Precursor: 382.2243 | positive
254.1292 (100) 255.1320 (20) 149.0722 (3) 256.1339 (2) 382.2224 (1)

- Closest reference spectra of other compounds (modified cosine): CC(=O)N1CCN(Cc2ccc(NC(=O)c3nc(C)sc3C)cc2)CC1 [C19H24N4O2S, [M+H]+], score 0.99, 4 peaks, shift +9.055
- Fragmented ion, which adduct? [M+H]+
- Neutral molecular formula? C21H27N5O2
- Give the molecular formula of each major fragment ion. 254.1292 C15H16N3O+; 149.0722 C8H9N2O+
- Putative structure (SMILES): CC(=O)N1CCN(Cc2ccc(NC(=O)c3cc(C4CC4)n(C)n3)cc2)CC1
- MS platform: Bruker timsTOF Pro 2
- Energy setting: 20 eV
- Collision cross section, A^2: 193.5
